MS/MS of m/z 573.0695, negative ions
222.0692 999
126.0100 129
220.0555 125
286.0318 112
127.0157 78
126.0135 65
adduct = [2M-H]-
formula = C12H14ClNO3S
rdbe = 6
smiles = O=C(CC1CCS(=O)(=O)C1)Nc1cccc(Cl)c1
instrument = Bruker timsTOF Pro 2
collision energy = 60 eV
ccs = 230.0
